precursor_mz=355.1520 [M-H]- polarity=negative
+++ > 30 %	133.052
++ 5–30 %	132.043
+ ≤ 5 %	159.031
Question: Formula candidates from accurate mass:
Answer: C17H20N6O3 (-1.2 ppm), C22H22F2O2 (+1.4 ppm), C14H29O8P (-2.0 ppm), C16H25ClN4O3 (-6.3 ppm), C13H24N8S2 (+7.7 ppm); 67 CHNOPSFCl formulas within 10 ppm
Question: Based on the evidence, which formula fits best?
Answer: C17H20N6O3
Question: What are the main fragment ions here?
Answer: 159.031 C7H3N4O-; 133.052 C6H5N4-
Question: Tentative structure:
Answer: COCCn1cc(C2OCCC2C(=O)Nc2ccc3nncn3c2)cn1
Question: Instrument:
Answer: Bruker timsTOF Pro 2
Question: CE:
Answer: 60 eV
Question: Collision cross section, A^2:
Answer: 189.7
